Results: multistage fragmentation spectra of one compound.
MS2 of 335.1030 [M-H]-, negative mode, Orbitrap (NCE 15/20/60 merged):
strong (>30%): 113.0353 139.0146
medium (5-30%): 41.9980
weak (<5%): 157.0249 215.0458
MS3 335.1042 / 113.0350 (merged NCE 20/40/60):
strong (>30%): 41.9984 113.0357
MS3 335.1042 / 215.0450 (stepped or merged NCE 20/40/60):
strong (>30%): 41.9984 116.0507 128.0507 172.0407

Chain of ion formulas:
C19H15N2O4-, minus C15H10O2 gives C4H5N2O2-
Q: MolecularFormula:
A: C19H16N2O4
Q: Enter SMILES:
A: C(OC(=O)NC(CC#N)C(=O)O)C1c2ccccc2-c2ccccc21
